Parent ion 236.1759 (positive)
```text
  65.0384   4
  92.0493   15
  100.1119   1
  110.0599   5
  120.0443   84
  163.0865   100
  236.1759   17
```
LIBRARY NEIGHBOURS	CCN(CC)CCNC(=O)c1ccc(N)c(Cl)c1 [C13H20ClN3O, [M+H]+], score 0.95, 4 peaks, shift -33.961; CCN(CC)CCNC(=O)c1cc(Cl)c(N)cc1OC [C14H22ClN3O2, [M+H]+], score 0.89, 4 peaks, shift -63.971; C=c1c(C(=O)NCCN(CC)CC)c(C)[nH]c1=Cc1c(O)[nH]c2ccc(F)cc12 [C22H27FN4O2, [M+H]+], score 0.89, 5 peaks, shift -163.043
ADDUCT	[M+H]+
NEUTRAL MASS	235.1685
FORMULA	C13H21N3O
PRECURSOR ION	C13H22N3O+
FRAGMENTS	163.0865 C9H11N2O+; 120.0443 C7H6NO+; 110.0599 C6H8NO+; 92.0493 C6H6N+; 65.0384 C5H5+
RDBE	5
SMILES	CCN(CC)CCNC(=O)c1ccc(N)cc1
NAME	Procainamide
INSTRUMENT	Orbitrap ID-X
COLLISION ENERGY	stepped or merged NCE 20/30/60
